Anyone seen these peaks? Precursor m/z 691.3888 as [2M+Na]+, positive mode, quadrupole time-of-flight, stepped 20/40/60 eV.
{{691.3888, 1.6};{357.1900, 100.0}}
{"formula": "C17H26N4O3", "fragments": "357.1900 C17H26N4NaO3+"}
